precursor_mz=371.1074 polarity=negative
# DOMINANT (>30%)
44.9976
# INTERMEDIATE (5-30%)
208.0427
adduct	[M+HCOO]-
neutral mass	326.1089
candidate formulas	C18H18N2O2S (+0.9 ppm), C10H14N8O5 (+1.5 ppm), C8H16F2N8O2S (+2.1 ppm), C9H18F4N2O6 (-2.8 ppm), C16H23O3PS (-4.2 ppm); 33 CHNOPSFCl formulas within 5 ppm
formula	C18H18N2O2S
smiles	Cc1ccc(-c2nocc2CCC(=O)NCc2cccs2)cc1
name	3-[3-(4-METHYLPHENYL)-1,2-OXAZOL-4-YL]-N-[(THIOPHEN-2-YL)METHYL]PROPANAMIDE
instrument	Orbitrap ID-X
collision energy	15% (normalized)
